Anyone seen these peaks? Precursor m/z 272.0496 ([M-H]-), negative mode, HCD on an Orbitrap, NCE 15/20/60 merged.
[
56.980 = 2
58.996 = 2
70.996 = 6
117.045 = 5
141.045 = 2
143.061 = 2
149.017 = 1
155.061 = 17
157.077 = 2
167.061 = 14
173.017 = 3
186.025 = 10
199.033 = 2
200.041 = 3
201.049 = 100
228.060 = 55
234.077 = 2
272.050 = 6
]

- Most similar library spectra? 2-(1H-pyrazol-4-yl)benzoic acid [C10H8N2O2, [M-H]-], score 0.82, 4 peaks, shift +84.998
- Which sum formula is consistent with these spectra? C13H11N3O2S
- What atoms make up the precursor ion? C13H10N3O2S-
- Propose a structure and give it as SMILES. Cc1ncsc1-c1nc2ccccc2n1CC(=O)O
